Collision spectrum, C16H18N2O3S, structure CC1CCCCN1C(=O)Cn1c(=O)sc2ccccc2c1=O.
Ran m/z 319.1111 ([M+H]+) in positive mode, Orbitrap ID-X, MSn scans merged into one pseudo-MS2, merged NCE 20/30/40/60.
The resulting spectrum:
tall, > 30 %: 100.112 [C6H14N+],108.003,135.998,152.016 [C7H6NOS+],164.016 [C8H6NOS+]
medium, 5–30 %: 55.054 [C4H7+],68.979,81.987,109.011,134.006 [C7H4NS+],137.005,180.011 [C8H6NO2S+],192.011 [C9H6NO2S+],220.006 [C10H6NO3S+]
short, ≤ 5 %: 105.033 [C7H5O+],162.974,210.022,319.111 [C16H19N2O3S+]
